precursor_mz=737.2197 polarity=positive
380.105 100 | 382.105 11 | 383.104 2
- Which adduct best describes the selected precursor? [2M+Na]+
- What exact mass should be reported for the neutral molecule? 357.1147
- Composition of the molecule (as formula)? C18H19N3O3S
- MS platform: Bruker timsTOF Pro 2
- Energy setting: 60 eV
- CCS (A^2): 272.5
